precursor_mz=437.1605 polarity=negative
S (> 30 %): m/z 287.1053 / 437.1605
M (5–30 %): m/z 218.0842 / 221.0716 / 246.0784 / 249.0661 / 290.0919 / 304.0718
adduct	[M-H]-
formula	C26H22N4O3
rdbe	18
smiles	Cc1noc(C)c1-c1cnc2c(-c3ccc(C(=O)O)cc3)cn(C(C)c3ccccn3)c2c1
instrument	Orbitrap ID-X
collision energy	merged NCE 20/30/60
